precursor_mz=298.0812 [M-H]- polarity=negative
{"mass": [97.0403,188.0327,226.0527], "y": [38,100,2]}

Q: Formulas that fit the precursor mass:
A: C13H12F3N3O2 (+1.1 ppm), C15H16ClF2NO (-1.2 ppm), C11H23ClNO2PS (+3.0 ppm), C9H19FN3O3PS (+5.3 ppm); 38 CHNOPSFCl formulas within 10 ppm
Q: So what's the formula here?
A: C13H12F3N3O2
Q: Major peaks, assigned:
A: 188.0327 C8H5F3NO-, 97.0403 C4H5N2O-
Q: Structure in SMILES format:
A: Cc1noc(CCNC(=O)c2ccc(C(F)F)c(F)c2)n1
Q: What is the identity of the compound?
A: 4-(difluoromethyl)-3-fluoro-N-[2-(3-methyl-1,2,4-oxadiazol-5-yl)ethyl]benzamide
Q: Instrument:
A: Bruker timsTOF Pro 2
Q: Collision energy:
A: 20/40/60 eV combined
Q: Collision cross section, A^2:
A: 179.8
